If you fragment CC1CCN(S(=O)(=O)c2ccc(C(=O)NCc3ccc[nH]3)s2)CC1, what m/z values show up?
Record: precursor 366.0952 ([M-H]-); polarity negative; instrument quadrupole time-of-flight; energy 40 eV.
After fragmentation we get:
intense (over 30%): m/z 244.0484
moderate (5 to 30%): m/z 80.9804, 162.0599
faint (up to 5%): m/z 63.9635, 64.9703, 97.9817, 180.0871
